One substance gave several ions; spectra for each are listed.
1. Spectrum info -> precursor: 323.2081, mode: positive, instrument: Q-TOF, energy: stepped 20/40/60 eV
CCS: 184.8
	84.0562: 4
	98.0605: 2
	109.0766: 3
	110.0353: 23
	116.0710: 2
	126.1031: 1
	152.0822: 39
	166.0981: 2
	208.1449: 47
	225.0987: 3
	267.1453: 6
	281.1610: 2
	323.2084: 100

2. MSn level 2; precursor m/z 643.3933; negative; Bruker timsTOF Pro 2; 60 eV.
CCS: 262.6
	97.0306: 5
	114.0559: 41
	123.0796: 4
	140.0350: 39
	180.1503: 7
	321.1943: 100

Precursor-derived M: 322.2008 from 323.2081 as [M+H]+; 322.2003 from 643.3933 as [2M-H]-.
FORMULA: C16H26N4O3
FRAGMENTS: from the [2M-H]- precursor, 321.1943 C16H25N4O3-; 180.1503 C10H18N3-; 140.0350 C6H6NO3-; 114.0559 C5H8NO2-; 97.0306 C5H5O2-
NAME: (1r,3r)-3-({[1-(2-methylpropyl)-5-(propan-2-yl)-1H-pyrazol-4-yl]carbamoyl}amino)cyclobutane-1-carboxylic acid
SMILES: CC(C)Cn1ncc(NC(=O)NC2CC(C(=O)O)C2)c1C(C)C
